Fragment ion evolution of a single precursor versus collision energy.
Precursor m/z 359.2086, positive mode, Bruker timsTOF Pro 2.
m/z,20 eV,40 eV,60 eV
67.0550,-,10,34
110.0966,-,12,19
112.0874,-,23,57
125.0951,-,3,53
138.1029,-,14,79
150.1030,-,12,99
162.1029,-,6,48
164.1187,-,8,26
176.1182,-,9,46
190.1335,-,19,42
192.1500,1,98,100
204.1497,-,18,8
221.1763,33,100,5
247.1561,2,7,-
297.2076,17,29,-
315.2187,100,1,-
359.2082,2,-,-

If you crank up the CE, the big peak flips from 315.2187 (C18H27N4O+) to 192.1500 (C11H18N3+).
- Anyone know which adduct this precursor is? [M+H]+
- Product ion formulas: 315.2187 C18H27N4O+; 297.2076 C18H25N4+; 221.1763 C12H21N4+; 204.1497 C12H18N3+; 192.1500 C11H18N3+; 190.1335 C11H16N3+; 176.1182 C10H14N3+; 164.1187 C9H14N3+
- Which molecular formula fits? C19H26N4O3
- Structure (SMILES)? CC(C)c1n[nH]c(C2CN(C(=O)C3(C(=O)O)CC=CC3)CC2C2CC2)n1
